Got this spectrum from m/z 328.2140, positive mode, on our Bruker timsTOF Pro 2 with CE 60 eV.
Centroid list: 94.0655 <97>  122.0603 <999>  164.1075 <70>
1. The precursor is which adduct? [M+H]+
2. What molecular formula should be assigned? C18H25N5O
3. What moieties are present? amide, aniline nitrogen, pyrrolidine
4. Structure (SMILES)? Cc1cc(C(=O)N2CCCC2c2ccc(N)nn2)c(C)n1C(C)C
